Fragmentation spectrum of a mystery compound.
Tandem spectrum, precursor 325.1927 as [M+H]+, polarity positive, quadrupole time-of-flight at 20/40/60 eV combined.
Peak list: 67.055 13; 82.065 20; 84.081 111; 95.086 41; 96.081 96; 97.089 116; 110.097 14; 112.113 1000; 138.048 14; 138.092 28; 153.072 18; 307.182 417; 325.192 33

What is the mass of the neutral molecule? 324.1849
Give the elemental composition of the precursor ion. C17H26FN2O3+
Identify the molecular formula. C17H25FN2O3
2D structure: COc1cc(CCNC(=O)N2CCCC2C(C)(C)O)ccc1F
